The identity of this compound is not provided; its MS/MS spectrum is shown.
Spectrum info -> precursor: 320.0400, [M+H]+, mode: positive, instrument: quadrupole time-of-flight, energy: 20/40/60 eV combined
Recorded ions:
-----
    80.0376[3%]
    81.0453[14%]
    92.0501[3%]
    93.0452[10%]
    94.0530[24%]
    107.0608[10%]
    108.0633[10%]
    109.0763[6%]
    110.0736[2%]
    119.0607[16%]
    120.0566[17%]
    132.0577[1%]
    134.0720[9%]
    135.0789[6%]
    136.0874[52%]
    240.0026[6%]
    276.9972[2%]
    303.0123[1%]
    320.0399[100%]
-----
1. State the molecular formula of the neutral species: C14H14BrN3O
2. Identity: 7-bromo-4-[(pyrimidin-2-yl)methyl]-2,3,4,5-tetrahydro-1,4-benzoxazepine
3. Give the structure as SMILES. Brc1ccc2c(c1)CN(Cc1ncccn1)CCO2
